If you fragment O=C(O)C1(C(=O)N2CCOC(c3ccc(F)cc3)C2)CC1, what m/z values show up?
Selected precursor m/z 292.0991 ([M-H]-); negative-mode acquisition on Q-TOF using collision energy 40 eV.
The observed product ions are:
(85.0301, 100.0), (109.0467, 6.0), (119.0307, 12.8), (135.0246, 5.4), (137.0411, 95.2)
